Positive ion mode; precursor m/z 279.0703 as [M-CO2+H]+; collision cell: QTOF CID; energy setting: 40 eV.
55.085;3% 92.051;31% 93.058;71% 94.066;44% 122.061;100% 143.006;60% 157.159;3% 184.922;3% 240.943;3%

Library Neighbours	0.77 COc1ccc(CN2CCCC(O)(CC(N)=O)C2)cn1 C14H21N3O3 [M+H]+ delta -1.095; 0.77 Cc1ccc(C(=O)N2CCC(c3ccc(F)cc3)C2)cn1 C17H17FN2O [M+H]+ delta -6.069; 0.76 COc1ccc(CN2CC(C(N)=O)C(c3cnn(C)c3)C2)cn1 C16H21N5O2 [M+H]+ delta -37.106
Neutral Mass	322.0520
Candidate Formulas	C15H12ClFN2O3 (+2.5 ppm), C10H17F3O4S2 (+2.5 ppm), C14H9F3N4S (+8.9 ppm); 99 CHNOPSFCl formulas within 10 ppm
Formula	C15H12ClFN2O3
Fragments	143.006 C7H5ClF+, 122.061 C7H8NO+, 94.066 C6H8N+
Smiles	Cc1ccc(C(=O)NC(C(=O)O)c2ccc(Cl)c(F)c2)cn1
